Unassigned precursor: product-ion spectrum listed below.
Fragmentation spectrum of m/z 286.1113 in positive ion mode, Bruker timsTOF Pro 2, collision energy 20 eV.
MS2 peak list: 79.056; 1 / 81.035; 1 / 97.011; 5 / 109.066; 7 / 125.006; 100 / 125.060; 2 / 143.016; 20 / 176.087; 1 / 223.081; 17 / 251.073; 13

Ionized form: [M+NH4]+. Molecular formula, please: C13H16O4S. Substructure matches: carboxylic acid, benzene ring. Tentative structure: O=C(O)C1(S(=O)(=O)c2ccccc2)CCCCC1.
